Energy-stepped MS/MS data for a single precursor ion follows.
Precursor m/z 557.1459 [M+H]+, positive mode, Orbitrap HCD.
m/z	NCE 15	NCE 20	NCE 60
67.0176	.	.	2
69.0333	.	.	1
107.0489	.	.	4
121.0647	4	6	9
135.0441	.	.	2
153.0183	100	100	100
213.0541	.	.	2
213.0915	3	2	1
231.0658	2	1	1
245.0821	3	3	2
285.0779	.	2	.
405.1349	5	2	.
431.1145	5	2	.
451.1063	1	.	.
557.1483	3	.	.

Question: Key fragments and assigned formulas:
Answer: 153.0183 C7H5O4+
Question: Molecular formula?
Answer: C31H24O10
Question: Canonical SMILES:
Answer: COc1ccc(C2Oc3cc(O)cc(O)c3C(=O)C2C2C(=O)c3c(O)cc(O)cc3OC2c2ccc(O)cc2)cc1
Question: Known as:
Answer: Sikokianin C
Question: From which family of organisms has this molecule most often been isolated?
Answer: Thymelaeaceae
